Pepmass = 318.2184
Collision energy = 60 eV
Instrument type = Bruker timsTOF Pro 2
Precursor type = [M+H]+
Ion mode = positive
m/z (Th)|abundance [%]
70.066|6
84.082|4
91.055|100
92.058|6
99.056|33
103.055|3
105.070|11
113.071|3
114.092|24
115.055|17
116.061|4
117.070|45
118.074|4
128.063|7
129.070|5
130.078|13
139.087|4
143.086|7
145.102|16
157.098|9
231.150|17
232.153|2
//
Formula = C18H27N3O2
Smiles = O=C(NCCN1CCOCC1)N1CCC(Cc2ccccc2)C1
